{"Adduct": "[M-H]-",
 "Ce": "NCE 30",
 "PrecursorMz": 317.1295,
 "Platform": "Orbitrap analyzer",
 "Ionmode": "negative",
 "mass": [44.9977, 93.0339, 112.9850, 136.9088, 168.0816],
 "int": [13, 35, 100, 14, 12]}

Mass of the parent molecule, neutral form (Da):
318.1368
Predicted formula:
C20H18N2O2
What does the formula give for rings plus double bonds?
13
